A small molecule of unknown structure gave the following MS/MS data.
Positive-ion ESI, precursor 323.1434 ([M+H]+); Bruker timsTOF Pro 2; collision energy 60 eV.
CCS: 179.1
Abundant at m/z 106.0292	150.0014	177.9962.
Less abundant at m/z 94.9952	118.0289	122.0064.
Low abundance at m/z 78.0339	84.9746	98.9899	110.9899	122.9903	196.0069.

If [M+H]+ is correct, the neutral compound is 323.1434 - 1.0073 = 322.1361 Da.
10 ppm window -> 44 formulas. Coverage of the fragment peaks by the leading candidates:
C10H21F3N2O6 +3.0 ppm, 64%
C16H22N2O3S +3.1 ppm, 100%
C11H23ClN6OS +5.8 ppm, 42%
Fragments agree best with C16H22N2O3S, which has 7 rings plus double bonds and a +3.1 ppm error.
Fragment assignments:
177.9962 C8H4NO2S+, loss of C8H19NO
150.0014 C7H4NOS+, loss of C9H19NO2
122.0064 C6H4NS+, loss of C10H19NO3
Give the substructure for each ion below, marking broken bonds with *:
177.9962 *C(=O)c1csc(-c2ccoc2)n1
150.0014 *c1csc(-c2ccoc2)n1
Matched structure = N-(3-ethoxy-4-methylpentyl)-2-(furan-3-yl)-1,3-thiazole-4-carboxamide, C16H22N2O3S, O(CC)C(CCNC(=O)c1csc(-c2ccoc2)n1)C(C)C
